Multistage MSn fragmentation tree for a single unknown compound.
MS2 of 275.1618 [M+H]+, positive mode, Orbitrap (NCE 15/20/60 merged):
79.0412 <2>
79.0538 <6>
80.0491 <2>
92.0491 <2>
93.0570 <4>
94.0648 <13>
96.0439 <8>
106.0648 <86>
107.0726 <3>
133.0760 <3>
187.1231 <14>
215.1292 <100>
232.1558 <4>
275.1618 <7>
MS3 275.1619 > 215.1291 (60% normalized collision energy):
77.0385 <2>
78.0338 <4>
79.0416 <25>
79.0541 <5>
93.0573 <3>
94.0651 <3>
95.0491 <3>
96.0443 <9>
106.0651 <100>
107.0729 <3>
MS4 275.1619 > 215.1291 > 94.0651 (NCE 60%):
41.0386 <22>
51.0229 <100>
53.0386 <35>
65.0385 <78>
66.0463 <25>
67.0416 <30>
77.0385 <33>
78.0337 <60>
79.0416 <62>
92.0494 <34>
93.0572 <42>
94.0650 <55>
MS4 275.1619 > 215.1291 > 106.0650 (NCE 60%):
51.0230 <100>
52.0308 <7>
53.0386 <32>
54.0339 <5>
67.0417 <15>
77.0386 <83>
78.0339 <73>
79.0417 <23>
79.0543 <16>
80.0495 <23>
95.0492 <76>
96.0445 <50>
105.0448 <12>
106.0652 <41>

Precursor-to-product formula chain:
C13H19N6O+ -(CH4N2O)-> C12H15N4+ -(C6H7N3)-> C6H8N+
C13H19N6O+ -(CH4N2O)-> C12H15N4+ -(C5H7N3)-> C7H8N+
- Molecular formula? C13H18N6O
- What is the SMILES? C(C)(C)(NC(N)=O)c1cn(CCc2cccnc2)nn1
